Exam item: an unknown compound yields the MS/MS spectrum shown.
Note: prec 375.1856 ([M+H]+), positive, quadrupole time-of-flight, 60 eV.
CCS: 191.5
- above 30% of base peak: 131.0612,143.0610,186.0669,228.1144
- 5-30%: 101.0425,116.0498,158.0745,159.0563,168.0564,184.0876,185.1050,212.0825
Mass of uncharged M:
374.1776
Which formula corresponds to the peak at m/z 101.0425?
C5H9S+
What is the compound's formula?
C19H26N4O2S
RDBE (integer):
9
Detected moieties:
urea; benzene ring; pyrazole
Deduced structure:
CC1CN(C(=O)Nc2cnn(-c3ccccc3)c2C(C)C)CCS(=O)C1
